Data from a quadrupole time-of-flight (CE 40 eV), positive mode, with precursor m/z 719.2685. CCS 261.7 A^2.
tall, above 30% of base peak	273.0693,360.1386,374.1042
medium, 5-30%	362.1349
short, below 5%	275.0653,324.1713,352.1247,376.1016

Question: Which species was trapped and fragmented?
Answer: [2M+H]+
Question: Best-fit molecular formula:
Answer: C18H21N3O3S
Question: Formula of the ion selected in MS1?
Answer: C36H43N6O6S2+
Question: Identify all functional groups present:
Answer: amide, benzene ring, morpholine, thiazole
Question: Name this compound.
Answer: 2-ethyl-N-[4-methyl-3-(morpholine-4-carbonyl)phenyl]-1,3-thiazole-5-carboxamide
Question: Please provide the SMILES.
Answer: CCc1ncc(C(=O)Nc2ccc(C)c(C(=O)N3CCOCC3)c2)s1
